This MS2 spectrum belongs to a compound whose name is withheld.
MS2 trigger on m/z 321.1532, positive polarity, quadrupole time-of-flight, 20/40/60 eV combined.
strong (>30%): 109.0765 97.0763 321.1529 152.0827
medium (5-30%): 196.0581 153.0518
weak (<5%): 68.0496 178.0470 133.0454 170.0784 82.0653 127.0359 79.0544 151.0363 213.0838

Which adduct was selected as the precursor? [M+H]+. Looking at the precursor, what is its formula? C16H19F2N4O+. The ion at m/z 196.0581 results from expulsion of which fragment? C6H11N3. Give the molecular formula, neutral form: C16H18F2N4O. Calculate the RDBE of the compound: 9. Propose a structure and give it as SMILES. Cc1n[nH]c(C)c1CNC(=O)N1CCc2c(F)cc(F)cc2C1.
